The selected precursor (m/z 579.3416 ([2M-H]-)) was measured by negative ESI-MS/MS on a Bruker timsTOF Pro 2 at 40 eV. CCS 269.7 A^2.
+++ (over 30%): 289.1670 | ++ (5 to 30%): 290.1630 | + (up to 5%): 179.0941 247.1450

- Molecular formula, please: C15H22N4O2
- Which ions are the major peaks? 289.1670 C15H21N4O2-, 179.0941 C8H11N4O-
- SMILES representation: C=C(C)CC(C)C(=O)N1CCC(c2cc(O)nc(N)n2)C1
- Name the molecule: 1-[3-(2-amino-6-hydroxypyrimidin-4-yl)pyrrolidin-1-yl]-2,4-dimethylpent-4-en-1-one
